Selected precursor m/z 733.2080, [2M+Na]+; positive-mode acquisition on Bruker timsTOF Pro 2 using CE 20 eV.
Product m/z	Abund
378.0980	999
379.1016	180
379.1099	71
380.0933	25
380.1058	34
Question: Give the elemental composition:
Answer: C16H21NO6S
Question: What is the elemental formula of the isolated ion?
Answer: C32H42N2NaO12S2+
